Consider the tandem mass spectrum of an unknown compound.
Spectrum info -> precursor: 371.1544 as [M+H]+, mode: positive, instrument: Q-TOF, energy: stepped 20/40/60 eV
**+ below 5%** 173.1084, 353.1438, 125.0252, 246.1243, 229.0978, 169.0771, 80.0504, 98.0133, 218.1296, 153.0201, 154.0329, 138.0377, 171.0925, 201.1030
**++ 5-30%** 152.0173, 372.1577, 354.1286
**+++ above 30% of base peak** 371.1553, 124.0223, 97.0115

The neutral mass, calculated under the [M+H]+ assumption, is 371.1544 - 1.0073 = 370.1471 Da.
10 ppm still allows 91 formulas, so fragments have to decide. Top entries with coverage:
C16H23FN4O3S -1.0 ppm, 89%
C10H24FN8O2PS +1.8 ppm, 88%
C19H22N4O2S +2.1 ppm, 89%
C17H27N2O3PS -2.4 ppm, 83%
C14H23ClN8S +4.4 ppm, 85%
Rather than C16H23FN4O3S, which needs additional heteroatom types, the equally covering C19H22N4O2S is selected (+2.1 ppm, RDBE 11).
Here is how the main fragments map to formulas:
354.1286 C19H20N3O2S+, loss of ammonia (H3N)
152.0173 C7H6NOS+, loss of C12H17N3O
124.0223 C6H6NS+, loss of C13H17N3O2
Bond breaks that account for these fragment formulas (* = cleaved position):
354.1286 *C(=O)C1CCN(c2ccccc2NC(=O)c2scnc2C2CC2)CC1
152.0173 *C(=O)c1scnc1C1CC1
124.0223 *c1scnc1C1CC1
Best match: NC(=O)C1CCN(c2ccccc2NC(=O)c2scnc2C2CC2)CC1 [C19H22N4O2S]
